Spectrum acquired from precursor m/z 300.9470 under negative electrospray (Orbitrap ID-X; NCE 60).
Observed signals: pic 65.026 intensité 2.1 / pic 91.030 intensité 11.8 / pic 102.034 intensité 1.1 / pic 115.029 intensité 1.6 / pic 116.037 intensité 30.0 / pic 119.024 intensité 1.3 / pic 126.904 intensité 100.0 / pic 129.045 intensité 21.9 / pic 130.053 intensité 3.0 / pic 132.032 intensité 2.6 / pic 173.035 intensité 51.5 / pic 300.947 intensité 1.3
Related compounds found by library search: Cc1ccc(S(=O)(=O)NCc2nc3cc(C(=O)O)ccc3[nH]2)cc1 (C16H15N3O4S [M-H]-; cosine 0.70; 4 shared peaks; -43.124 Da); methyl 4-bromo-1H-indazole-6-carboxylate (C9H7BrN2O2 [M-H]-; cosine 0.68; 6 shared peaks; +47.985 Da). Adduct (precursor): [M-H]-. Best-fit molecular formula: C9H7IN2O2. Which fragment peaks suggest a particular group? 126.904 = iodide. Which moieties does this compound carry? ester, methoxy, benzene ring, pyrazole. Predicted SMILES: COC(=O)c1cc2[nH]ncc2cc1I.
